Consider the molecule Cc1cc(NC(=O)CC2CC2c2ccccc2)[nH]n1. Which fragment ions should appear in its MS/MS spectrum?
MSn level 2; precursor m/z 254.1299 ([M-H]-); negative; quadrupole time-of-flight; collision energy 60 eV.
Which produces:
S, >30%	96.0568 [C4H6N3-] 122.0360 [C5H4N3O-]
M, 5-30%	65.0165 [C3HN2-]
W, <5%	95.0494
